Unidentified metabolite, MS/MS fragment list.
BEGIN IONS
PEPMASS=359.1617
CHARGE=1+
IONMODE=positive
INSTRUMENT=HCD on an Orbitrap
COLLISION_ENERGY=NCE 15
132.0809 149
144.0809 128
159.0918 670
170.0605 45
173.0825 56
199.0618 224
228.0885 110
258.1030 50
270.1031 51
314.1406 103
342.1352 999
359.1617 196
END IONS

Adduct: [M+H]+
Neutral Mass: 358.1542
Precursor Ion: C20H19N6O+
Fragments: 342.1352 C20H16N5O+; 199.0618 C10H7N4O+; 159.0918 C10H11N2+
Neutral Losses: H3N (ammonia) to 342.1352
Diagnostic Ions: 159.0918 = tryptophan immonium
Formula: C20H18N6O
Rdbe: 15
Class: Organoheterocyclic compounds > Indoles and derivatives > Tryptamines and derivatives
Groups: amide, primary amine, benzene ring, indole
Smiles: NC(Cc1c[nH]c2ccccc12)C(=O)NN=Cc1ccc2nccnc2c1
Name: Rhosin
